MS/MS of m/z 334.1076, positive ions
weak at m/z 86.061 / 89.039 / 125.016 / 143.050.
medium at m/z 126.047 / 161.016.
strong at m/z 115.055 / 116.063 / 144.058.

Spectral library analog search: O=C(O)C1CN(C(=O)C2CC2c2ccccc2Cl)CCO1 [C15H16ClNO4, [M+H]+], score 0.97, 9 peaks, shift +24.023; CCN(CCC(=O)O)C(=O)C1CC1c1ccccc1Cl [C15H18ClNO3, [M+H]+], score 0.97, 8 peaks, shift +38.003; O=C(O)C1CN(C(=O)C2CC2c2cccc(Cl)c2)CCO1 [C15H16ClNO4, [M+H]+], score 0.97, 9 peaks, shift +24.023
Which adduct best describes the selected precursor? [M+H]+
Possible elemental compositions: C15H16ClN5O2 (+3.2 ppm), C12H20Cl2F3N3 (+5.1 ppm), C11H22F2NO4PS (+8.4 ppm); 74 CHNOPSFCl formulas within 10 ppm
Molecular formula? C15H16ClN5O2
Peaks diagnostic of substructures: 125.016 = chlorobenzyl
Index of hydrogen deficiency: 10
Any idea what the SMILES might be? O=C(C1CC1c1ccccc1Cl)N1CCOCC1c1nnn[nH]1
Which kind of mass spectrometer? Bruker timsTOF Pro 2
Which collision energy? 60 eV
CCS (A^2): 173.9
